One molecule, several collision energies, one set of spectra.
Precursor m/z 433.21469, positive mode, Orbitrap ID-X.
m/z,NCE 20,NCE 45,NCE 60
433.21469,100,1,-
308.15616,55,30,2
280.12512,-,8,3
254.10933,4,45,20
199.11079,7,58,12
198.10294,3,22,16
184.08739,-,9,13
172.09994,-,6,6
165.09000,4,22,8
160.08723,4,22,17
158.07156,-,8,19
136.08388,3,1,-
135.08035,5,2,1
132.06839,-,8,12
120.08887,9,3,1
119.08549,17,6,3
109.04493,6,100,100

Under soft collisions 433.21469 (C24H26FN6O+) leads; under hard collisions 109.04493 (C7H6F+) leads.
adduct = [M+H]+
fragments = 308.15616 C19H19FN3+, 254.10933 C15H13FN3+, 198.10294 C12H12N3+, 184.08739 C11H10N3+, 160.08723 C9H10N3+, 158.07156 C9H8N3+, 109.04493 C7H6F+
formula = C24H25FN6O
name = Mizolastine
smiles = CN(c1nccc(=O)[nH]1)C1CCN(c2nc3ccccc3n2Cc2ccc(F)cc2)CC1
